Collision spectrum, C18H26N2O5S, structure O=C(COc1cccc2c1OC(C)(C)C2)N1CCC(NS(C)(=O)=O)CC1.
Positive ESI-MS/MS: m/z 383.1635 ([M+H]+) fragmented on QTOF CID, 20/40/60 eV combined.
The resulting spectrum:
383.1645, 100 C18H27N2O5S+
135.0444, 25 C8H7O2+
177.0915, 15 C11H13O2+
82.0654, 12 C5H8N+
84.0810, 11 C5H10N+
164.0832, 9 C10H12O2+
179.0857, 8
149.0601, 7 C9H9O2+
91.0545, 5 C7H7+
191.0855, 5
159.0810, 5 C11H11O+
147.0808, 3 C10H11O+
119.0856, 3 C9H11+
107.0495, 3 C7H7O+
99.0919, 3 C5H11N2+
288.1600, 3 C17H22NO3+
131.0495, 2 C9H7O+
163.0755, 2 C10H11O2+
122.0363, 2 C7H6O2+
177.0696, 2
